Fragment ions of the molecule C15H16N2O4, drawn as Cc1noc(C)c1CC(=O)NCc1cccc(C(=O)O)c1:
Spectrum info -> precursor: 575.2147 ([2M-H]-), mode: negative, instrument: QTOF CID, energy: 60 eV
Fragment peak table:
strong (>30%): 69.0355 104.0508 287.1041
medium (5-30%): 77.0391 110.0601 243.1152
CCS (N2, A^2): 238.2
